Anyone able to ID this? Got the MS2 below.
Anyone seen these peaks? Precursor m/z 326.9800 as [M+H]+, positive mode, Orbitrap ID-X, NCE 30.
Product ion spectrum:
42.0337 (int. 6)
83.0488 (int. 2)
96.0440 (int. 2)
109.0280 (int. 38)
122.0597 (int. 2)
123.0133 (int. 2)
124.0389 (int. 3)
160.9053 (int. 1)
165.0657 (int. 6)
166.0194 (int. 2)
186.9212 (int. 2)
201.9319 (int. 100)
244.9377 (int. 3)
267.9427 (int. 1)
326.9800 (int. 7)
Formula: C12H11BrN2O2S
Smiles: CC(=NNC(=O)c1ccoc1C)c1ccc(Br)s1
